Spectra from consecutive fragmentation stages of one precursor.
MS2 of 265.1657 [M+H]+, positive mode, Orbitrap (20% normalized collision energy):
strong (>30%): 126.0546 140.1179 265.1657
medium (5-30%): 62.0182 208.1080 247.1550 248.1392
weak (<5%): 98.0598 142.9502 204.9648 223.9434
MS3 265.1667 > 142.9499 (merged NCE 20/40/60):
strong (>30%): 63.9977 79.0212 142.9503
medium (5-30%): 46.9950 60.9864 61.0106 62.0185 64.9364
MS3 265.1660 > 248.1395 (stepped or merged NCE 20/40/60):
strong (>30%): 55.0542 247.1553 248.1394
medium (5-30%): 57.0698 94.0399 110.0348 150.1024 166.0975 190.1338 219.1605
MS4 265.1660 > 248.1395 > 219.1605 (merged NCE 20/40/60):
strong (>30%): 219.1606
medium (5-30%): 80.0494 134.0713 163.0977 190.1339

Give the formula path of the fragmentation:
C13H21N4O2+ -(H3N)-> C13H18N3O2+
- Elemental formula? C13H20N4O2
- Suggested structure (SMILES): CC(C)Cn1cc(NC(=O)C2CCNC(=O)C2)cn1
